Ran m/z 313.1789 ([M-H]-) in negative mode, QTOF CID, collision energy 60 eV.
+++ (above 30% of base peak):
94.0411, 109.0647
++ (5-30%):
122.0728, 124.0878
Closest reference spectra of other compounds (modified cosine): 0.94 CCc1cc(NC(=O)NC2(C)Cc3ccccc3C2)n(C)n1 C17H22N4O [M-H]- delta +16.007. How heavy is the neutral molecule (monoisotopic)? 314.1855. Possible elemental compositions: C16H22N6O (+2.1 ppm), C14H27N4O2P (-3.1 ppm), C15H27ClN4O (-3.7 ppm), C15H29F3OS (-9.4 ppm); 23 CHNOPSFCl formulas within 10 ppm. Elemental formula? C16H22N6O. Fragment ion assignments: 124.0878 C6H10N3-, 122.0728 C6H8N3-, 94.0411 C4H4N3-. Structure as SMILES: CCc1cc(NC(=O)C2CCN(c3cnccn3)CC2)n(C)n1.
